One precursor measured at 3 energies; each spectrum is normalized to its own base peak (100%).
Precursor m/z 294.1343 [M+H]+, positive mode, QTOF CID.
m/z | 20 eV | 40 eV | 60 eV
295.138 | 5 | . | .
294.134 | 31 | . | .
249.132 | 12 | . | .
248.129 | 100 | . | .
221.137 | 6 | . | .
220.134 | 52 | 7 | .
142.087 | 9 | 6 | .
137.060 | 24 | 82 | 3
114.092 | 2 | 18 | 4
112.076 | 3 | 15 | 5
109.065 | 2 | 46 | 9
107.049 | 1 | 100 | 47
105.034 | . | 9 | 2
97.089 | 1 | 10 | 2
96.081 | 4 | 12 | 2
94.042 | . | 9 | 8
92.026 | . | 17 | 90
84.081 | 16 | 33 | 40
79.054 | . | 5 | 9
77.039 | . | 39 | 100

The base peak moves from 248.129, C14H18NO3+, at the lowest energy to 77.039, C6H5+, at the highest.
What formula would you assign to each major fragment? 248.129 C14H18NO3+, 220.134 C13H18NO2+, 137.060 C8H9O2+, 114.092 C6H12NO+, 112.076 C6H10NO+, 109.065 C7H9O+, 107.049 C7H7O+, 97.089 C6H11N+. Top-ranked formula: C15H19NO5. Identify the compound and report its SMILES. COc1cccc(OCC(=O)N2CCCC2(C)C(=O)O)c1.
